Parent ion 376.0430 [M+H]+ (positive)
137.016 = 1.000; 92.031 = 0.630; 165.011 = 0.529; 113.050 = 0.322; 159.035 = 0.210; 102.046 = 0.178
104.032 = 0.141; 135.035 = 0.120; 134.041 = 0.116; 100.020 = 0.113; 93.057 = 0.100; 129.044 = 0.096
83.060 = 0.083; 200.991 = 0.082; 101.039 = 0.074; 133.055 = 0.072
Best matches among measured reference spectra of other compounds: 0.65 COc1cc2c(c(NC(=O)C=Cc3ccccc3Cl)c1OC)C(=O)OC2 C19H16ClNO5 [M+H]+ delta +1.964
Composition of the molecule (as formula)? C15H13Cl2F2N3O2
Peak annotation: 133.055 C5H7F2N2+, 113.050 C5H6FN2+, 83.060 C4H7N2+
Which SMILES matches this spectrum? Cn1ncc(C(=O)NC2CCOc3c2ccc(Cl)c3Cl)c1C(F)F
Compound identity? N-(7,8-dichloro-3,4-dihydro-2H-1-benzopyran-4-yl)-5-(difluoromethyl)-1-methyl-1H-pyrazole-4-carboxamide
Instrument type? Bruker timsTOF Pro 2
Which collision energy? 60 eV
Collision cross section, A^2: 189.5
